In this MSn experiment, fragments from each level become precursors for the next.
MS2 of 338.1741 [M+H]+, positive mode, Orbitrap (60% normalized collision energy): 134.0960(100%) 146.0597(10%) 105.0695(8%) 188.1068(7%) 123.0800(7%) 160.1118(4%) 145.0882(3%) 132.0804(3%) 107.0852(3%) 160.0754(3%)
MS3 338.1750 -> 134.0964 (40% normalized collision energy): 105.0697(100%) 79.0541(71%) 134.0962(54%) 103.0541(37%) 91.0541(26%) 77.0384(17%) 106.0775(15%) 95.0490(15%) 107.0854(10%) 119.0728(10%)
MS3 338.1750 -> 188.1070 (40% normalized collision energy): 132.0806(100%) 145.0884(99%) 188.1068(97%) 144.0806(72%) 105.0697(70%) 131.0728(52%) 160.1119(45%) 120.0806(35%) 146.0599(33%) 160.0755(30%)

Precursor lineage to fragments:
C21H24NO3+ -(C12H12O3)-> C9H12N+
C21H24NO3+ -(C9H10O2)-> C12H14NO+
{"formula": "C21H23NO3", "name": "2,5-dimethylphenyl 1-(2,4-dimethylphenyl)-5-oxo-3-pyrrolidinecarboxylate", "smiles": "Cc1ccc(N2CC(C(=O)Oc3cc(C)ccc3C)CC2=O)c(C)c1"}
